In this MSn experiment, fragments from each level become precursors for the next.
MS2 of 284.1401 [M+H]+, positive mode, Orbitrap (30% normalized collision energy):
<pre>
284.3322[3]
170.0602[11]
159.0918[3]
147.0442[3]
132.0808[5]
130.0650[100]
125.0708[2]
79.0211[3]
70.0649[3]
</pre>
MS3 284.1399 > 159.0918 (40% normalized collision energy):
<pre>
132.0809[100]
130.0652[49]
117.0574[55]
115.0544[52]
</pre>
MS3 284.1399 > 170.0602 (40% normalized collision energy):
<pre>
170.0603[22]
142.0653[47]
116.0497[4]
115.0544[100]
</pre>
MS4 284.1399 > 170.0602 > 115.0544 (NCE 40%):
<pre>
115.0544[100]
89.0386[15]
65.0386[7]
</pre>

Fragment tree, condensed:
C16H18N3O2+ -(C6H7NO2)-> C10H11N2+
C16H18N3O2+ -(C5H10N2O)-> C11H8NO+ -(C2HNO)-> C9H7+
{"formula": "C16H17N3O2", "class": "Organic acids and derivatives > Carboxylic acids and derivatives > Amino acids, peptides, and analogues", "smiles": "O=C1NC(Cc2c[nH]c3ccccc23)C(=O)N2CCCC12", "main_family": "Trichocomaceae"}
